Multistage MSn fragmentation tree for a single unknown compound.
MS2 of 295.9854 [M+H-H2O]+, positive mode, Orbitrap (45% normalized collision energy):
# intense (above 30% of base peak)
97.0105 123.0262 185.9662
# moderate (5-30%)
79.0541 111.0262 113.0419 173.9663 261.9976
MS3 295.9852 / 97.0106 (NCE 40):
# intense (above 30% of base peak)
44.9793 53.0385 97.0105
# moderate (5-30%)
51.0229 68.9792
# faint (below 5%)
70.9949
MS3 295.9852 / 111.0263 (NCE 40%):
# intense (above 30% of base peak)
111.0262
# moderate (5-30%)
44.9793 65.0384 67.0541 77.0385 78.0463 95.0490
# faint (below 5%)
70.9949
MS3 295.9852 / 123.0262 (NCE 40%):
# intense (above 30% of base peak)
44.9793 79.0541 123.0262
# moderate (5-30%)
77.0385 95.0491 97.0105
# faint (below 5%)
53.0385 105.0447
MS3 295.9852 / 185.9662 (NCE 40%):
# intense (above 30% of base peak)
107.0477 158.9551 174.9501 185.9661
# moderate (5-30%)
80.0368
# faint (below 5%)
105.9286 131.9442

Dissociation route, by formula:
C11H11BrN3S+, minus C6H6BrN3 gives C5H5S+
C11H11BrN3S+, minus C5H4BrN3 gives C6H7S+
C11H11BrN3S+, minus C4H4BrN3 gives C7H7S+
C11H11BrN3S+, minus C6H6S gives C5H5BrN3+
1. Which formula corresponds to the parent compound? C11H12BrN3OS
2. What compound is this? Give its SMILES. Cc1ccsc1C(O)CNc1ncc(Br)cn1
